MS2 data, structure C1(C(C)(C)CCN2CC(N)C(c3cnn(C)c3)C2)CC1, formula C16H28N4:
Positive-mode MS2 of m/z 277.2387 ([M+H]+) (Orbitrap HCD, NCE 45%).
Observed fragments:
m/z 260.212|532 <C16H26N3+>, 179.129|223 <C9H15N4+>, 150.102|636 <C8H12N3+>, 140.143|117 <C9H18N+>, 136.087|183 <C7H10N3+>, 133.076|147 <C8H9N2+>, 121.076|267 <C7H9N2+>, 109.076|125 <C6H9N2+>, 95.060|450 <C5H7N2+>, 84.081|112 <C5H10N+>, 83.085|276 <C6H11+>, 71.060|118 <C3H7N2+>, 70.065|181 <C4H8N+>, 69.070|652 <C5H9+>, 55.054|1000 <C4H7+>, 44.049|120 <C2H6N+>.
